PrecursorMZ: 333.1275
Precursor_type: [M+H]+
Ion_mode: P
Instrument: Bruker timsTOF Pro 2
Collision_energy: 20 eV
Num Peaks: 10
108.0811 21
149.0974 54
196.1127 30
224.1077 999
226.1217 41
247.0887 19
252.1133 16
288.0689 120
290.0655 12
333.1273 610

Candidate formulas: C17H20N2O3S (+2.3 ppm), C13H26ClFO4S (-6.7 ppm), C9H19ClF2N6O3 (+8.1 ppm); 74 CHNOPSFCl formulas within 10 ppm
From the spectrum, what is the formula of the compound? C17H20N2O3S
Fragment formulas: 288.0689 C15H14NO3S+; 226.1217 C15H16NO+; 224.1077 C15H14NO+
2D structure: CCNS(=O)(=O)c1ccc(CC(=O)Nc2ccccc2C)cc1
